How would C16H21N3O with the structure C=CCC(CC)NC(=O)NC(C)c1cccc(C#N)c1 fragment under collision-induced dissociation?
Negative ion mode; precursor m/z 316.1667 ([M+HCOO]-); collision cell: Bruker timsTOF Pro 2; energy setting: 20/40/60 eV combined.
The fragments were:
over 30%: 102.0356 [C7H4N-]; 188.0832 [C10H10N3O-]; 270.1614 [C16H20N3O-]
5 to 30%: 145.0767 [C9H9N2-]; 171.0565 [C10H7N2O-]
up to 5%: 98.0980 [C6H12N-]
